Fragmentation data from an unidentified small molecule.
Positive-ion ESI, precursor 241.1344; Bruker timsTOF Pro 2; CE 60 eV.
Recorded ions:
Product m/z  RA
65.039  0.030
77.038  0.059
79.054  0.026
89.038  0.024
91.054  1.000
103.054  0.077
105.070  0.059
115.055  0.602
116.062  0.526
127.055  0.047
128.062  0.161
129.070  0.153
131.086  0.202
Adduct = [M+H]+
Formula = C15H16N2O
Smiles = Cc1ccc(=O)n(Cc2ccc3c(c2)CCC3)n1
